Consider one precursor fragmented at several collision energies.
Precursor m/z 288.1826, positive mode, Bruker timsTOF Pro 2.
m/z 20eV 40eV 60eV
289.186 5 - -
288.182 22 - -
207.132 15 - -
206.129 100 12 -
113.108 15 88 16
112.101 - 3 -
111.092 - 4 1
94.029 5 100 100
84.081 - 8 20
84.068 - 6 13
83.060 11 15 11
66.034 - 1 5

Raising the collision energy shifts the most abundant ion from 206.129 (C11H16N3O+) to 94.029 (C5H4NO+).
Q: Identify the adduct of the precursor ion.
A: [M+H]+
Q: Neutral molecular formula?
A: C15H21N5O
Q: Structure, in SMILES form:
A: CCN1CCN(C(=O)c2cc[nH]c2)CC1c1nccn1C
